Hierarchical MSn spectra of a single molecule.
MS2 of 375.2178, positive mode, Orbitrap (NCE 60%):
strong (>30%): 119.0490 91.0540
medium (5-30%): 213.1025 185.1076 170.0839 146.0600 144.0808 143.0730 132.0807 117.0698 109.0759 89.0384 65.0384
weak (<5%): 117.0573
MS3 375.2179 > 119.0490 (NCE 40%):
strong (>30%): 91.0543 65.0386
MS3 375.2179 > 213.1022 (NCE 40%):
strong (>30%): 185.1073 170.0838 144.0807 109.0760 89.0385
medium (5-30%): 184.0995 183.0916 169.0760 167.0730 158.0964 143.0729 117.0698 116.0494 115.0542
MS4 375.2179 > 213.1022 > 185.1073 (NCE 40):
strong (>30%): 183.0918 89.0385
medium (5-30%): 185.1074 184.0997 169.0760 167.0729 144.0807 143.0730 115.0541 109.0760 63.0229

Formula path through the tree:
C23H27N4O+ -(C15H20N4)-> C8H7O+
C23H27N4O+ -(C10H14N2)-> C13H13N2O+ -(CO)-> C12H13N2+
Question: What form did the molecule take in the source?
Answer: [M+H]+
Question: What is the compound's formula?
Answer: C23H26N4O
Question: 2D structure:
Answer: Cc1cc(C)n(Cc2cccc(C(=O)N3CC(N)C(c4ccccc4)C3)c2)n1
Question: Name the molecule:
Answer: (3S,4R)-1-{3-[(3,5-dimethyl-1H-pyrazol-1-yl)methyl]benzoyl}-4-phenylpyrrolidin-3-amine
